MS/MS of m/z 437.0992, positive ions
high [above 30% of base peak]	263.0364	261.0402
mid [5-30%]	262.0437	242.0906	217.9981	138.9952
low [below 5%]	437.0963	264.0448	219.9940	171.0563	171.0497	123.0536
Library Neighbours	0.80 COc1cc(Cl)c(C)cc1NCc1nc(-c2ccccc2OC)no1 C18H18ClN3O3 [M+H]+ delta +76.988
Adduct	[M+Na]+
Formula	C20H19ClN4O4
Groups	amide; methoxy; benzene ring; aryl chloride
Smiles	COc1ccccc1-c1noc(C(C)NC(=O)CNC(=O)c2ccccc2Cl)n1
Instrument	Bruker timsTOF Pro 2
Collision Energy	40 eV
Ccs	194.4
